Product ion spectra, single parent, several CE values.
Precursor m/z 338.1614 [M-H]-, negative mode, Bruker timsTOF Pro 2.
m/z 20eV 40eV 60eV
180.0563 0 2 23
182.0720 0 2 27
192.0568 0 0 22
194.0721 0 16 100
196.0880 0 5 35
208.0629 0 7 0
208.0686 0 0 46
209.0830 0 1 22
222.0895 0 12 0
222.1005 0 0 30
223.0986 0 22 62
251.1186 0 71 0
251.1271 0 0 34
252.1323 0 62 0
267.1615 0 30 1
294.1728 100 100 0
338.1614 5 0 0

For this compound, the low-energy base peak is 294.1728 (C17H20N5-) and the high-energy base peak is 194.0721 (C12H8N3-).
1. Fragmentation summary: 294.1728 C17H20N5-, 196.0880 C12H10N3-, 194.0721 C12H8N3-, 192.0568 C12H6N3-, 182.0720 C11H8N3-
2. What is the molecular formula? C18H21N5O2
3. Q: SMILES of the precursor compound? CCCn1nccc1C=Cc1cc(C(=O)O)c2cnn(C(C)C)c2n1
